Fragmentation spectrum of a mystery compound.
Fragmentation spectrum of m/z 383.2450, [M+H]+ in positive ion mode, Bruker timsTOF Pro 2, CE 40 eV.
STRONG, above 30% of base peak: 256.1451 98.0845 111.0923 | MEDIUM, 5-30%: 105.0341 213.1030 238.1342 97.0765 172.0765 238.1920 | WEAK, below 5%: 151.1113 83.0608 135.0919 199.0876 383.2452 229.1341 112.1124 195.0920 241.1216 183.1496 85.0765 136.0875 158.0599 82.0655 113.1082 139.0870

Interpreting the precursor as [M+H]+ gives M = 383.2450 - 1.0073, i.e. 382.2377 Da.
43 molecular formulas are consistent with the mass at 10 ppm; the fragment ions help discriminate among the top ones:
C13H32FN8O2P +1.9 ppm, 96%
C22H30N4O2 +2.2 ppm, 99%
C12H28F2N10O2 +3.3 ppm, 91%
C17H31ClN8 +4.5 ppm, 93%
Candidate C22H30N4O2 preferred (+2.2 ppm, RDBE 10); candidates such as C13H32FN8O2P achieve the same coverage only with more heteroatom kinds.
Interpreting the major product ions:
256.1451 C15H18N3O+, loss of C7H13NO
238.1342 C15H16N3+, loss of C7H15NO2
213.1030 C13H13N2O+, loss of C9H18N2O
172.0765 C11H10NO+, loss of C11H21N3O
111.0923 C6H11N2+, loss of C16H20N2O2
98.0845 C5H10N2+, loss of C17H21N2O2
97.0765 C5H9N2+, loss of C17H22N2O2
Fragments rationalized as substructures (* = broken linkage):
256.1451 *CN1CCN(Cc2cc(-c3ccccc3)on2)CC1
111.0923 *CN1CCN(C*)CC1
The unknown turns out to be 1-(azepan-1-yl)-2-{4-[(5-phenyl-1,2-oxazol-3-yl)methyl]piperazin-1-yl}ethan-1-one; its formula is C22H30N4O2 and its SMILES is O=C(CN1CCN(Cc2cc(-c3ccccc3)on2)CC1)N1CCCCCC1.
